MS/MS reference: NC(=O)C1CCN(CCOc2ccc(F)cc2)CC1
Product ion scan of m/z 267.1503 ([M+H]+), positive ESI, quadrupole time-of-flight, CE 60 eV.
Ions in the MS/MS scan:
M/Z:
68.0492 80.0493 82.0649 91.0540 95.0292 96.0809 109.0448 138.0918
I:
371 619 999 335 578 914 625 418
label:
[C4H6N+] [C5H6N+] [C5H8N+] [C7H7+] [C6H4F+] [C6H10N+] [C7H6F+] [C8H12NO+]
